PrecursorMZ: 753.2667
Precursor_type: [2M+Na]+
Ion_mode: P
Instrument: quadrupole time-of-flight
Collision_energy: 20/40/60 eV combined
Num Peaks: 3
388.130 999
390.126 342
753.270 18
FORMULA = C19H24ClNO4
